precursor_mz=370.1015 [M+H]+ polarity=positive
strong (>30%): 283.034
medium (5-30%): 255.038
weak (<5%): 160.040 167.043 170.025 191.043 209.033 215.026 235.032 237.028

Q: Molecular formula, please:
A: C16H14F3N3O4
Q: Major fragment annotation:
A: 283.034 C12H6F3N2O3+; 255.038 C11H6F3N2O2+
Q: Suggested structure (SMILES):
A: O=C(O)c1cnn(-c2ccc(C(=O)N3CCOCC3)cc2)c1C(F)(F)F
Q: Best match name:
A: 1-[4-(morpholine-4-carbonyl)phenyl]-5-(trifluoromethyl)-1H-pyrazole-4-carboxylic acid
Q: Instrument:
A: Bruker timsTOF Pro 2
Q: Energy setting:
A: 40 eV
Q: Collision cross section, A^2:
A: 184.7
